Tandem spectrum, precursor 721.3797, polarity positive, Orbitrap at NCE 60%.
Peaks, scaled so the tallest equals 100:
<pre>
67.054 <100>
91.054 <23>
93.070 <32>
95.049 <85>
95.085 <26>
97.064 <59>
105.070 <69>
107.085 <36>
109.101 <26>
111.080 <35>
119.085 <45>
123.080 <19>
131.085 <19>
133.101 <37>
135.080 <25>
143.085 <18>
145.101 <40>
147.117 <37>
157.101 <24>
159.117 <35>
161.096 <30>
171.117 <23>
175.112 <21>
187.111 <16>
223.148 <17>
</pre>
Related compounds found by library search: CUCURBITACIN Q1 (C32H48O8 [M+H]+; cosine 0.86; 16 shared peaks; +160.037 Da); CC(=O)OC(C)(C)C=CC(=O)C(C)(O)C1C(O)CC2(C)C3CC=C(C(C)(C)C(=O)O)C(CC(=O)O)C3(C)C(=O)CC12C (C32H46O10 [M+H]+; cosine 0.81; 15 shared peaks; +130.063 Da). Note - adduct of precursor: [M+H]+. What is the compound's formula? C38H56O13. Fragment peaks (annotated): 105.070 C8H9+, 95.049 C6H7O+, 67.054 C5H7+. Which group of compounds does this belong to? Lipids and lipid-like molecules > Steroids and steroid derivatives > Steroidal glycosides. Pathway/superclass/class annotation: Terpenoids > Triterpenoids > Cucurbitane triterpenoids. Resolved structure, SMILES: C12(C)C(=O)CC3(C)C(C(C)(O)C(=O)C=CC(C)(C)OC(C)=O)C(O)CC3(C)C1CC=C1C2CC(OC2OC(CO)C(O)C(O)C2O)C(=O)C1(C)C. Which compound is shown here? Arvenin I. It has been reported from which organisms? Citrullus colocynthis, Iberis umbellata.
